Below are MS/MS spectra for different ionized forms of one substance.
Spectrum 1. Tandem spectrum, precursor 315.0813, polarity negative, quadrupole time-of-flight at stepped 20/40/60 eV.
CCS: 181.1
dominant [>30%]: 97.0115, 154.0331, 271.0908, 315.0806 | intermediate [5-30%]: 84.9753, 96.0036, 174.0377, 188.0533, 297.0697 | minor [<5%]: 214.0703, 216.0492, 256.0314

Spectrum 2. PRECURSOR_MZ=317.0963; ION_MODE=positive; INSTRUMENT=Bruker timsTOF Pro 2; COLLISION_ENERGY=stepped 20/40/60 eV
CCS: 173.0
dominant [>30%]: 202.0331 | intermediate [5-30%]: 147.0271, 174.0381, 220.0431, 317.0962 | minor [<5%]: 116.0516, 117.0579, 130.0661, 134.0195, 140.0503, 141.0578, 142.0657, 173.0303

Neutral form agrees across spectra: 316.0886 from 315.0813 as [M-H]-, 316.0890 from 317.0963 as [M+H]+.
formula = C16H16N2O3S
fragments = from the [M+H]+ precursor, 202.0331 C11H8NOS+; 174.0381 C10H8NS+; 173.0303 C10H7NS+
smiles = Cc1ccccc1-c1nc(C(=O)N(CC(=O)O)C2CC2)cs1
